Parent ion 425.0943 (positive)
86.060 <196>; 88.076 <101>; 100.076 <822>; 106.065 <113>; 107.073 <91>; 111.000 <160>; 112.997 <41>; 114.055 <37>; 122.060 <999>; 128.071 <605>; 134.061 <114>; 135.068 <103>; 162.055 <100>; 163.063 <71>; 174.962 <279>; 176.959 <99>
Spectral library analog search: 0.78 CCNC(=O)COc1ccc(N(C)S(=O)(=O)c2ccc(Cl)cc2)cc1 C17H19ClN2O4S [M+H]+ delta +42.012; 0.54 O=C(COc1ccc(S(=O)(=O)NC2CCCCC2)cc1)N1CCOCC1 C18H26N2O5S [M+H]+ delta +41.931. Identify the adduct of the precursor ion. [M+H]+. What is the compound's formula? C19H21ClN2O5S. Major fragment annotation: 174.962 C6H4ClO2S+; 128.071 C6H10NO2+; 122.060 C7H8NO+; 100.076 C5H10NO+; 86.060 C4H8NO+. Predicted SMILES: O1CCN(C(=O)COc2ccc(N(C)S(=O)(=O)c3ccc(Cl)cc3)cc2)CC1. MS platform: Bruker timsTOF Pro 2. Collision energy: 40 eV. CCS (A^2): 208.4.
